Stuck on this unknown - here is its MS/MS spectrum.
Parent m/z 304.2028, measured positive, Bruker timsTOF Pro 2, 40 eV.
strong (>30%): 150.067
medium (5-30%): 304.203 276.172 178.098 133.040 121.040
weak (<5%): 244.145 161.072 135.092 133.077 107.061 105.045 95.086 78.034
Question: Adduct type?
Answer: [M+H]+
Question: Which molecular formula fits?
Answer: C17H25N3O2
Question: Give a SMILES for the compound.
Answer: COCC1(NC(=O)c2ccc(N3CCC3)nc2)CCCCC1
